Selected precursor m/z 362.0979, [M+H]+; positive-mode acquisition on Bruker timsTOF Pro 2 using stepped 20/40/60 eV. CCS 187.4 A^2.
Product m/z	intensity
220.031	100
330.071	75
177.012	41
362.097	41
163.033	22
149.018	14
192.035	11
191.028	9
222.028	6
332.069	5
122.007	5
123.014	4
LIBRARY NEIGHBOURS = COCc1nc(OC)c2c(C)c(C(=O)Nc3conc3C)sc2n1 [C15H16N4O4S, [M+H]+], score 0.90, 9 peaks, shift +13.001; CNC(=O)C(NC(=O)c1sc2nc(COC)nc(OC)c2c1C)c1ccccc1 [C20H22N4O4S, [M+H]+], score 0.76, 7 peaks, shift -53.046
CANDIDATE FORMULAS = C14H17F2N3O4S (-0.4 ppm), C10H16N7O6P (+1.8 ppm), C17H16FN3O3S (+2.7 ppm), C25H15NS (-5.3 ppm), C12H11N9O5 (+6.4 ppm); 109 CHNOPSFCl formulas within 10 ppm
FORMULA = C17H16FN3O3S
PRECURSOR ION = C17H17FN3O3S+
FRAGMENTS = 330.071 C16H13FN3O2S+, 192.035 C9H8N2OS+
SMILES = COCc1nc(OC)c2c(C)c(C(=O)Nc3ccc(F)cc3)sc2n1
NAME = N-(4-fluorophenyl)-4-methoxy-2-(methoxymethyl)-5-methylthieno[2,3-d]pyrimidine-6-carboxamide
